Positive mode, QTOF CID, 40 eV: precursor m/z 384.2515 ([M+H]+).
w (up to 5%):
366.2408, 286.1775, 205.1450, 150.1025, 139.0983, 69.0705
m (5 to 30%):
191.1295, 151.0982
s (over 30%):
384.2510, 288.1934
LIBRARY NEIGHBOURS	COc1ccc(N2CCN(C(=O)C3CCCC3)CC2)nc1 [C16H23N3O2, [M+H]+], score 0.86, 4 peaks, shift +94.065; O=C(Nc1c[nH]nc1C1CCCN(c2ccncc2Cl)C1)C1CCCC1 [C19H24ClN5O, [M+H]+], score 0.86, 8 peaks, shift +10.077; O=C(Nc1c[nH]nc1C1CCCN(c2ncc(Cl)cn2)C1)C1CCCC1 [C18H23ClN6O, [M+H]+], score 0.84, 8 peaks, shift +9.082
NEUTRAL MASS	383.2434
FORMULA	C20H29N7O
PRECURSOR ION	C20H30N7O+
FRAGMENTS	288.1934 C14H22N7+, 205.1450 C11H17N4+, 191.1295 C10H15N4+, 151.0982 C7H11N4+, 139.0983 C6H11N4+
RDBE	10
SMILES	CN(C)c1nccc(N2CCCC(c3n[nH]cc3NC(=O)C3CCCC3)C2)n1
